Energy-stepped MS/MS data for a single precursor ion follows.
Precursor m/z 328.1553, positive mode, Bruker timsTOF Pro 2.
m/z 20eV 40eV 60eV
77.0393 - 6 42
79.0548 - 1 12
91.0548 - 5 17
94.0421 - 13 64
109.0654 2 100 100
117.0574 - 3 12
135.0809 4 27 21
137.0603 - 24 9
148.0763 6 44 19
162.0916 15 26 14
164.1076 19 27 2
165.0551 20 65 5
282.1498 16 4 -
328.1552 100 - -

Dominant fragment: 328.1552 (C19H22NO4+) at low energy, 109.0654 (C7H9O+) at high energy.
Which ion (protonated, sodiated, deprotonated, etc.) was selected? [M+H]+. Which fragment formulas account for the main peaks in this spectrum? 282.1498 C18H20NO2+, 165.0551 C9H9O3+, 164.1076 C10H14NO+, 162.0916 C10H12NO+, 148.0763 C9H10NO+, 137.0603 C8H9O2+, 135.0809 C9H11O+, 117.0574 C8H7N+. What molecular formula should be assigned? C19H21NO4. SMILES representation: COc1cccc(C(C(=O)O)N2CCc3cc(OC)ccc3C2)c1.
